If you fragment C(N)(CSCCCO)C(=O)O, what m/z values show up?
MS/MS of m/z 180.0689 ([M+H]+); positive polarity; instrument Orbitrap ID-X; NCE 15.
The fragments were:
73.0104  2
91.0210  72
163.0423  100
180.0691  5
